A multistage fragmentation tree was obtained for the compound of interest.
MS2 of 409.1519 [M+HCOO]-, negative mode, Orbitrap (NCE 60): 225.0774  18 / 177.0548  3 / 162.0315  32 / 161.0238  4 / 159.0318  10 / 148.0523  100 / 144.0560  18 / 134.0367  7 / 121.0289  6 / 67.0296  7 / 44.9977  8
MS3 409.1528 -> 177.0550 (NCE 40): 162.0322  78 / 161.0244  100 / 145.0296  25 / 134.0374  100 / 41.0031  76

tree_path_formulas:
C21H21N4O5- -(C11H12N4O2)-> C10H9O3-
Question: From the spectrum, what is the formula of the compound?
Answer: C20H20N4O3
Question: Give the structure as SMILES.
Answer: COc1ccc2c(c1)CC(C(=O)NCc1ccnc(-n3ccnc3)c1)CO2
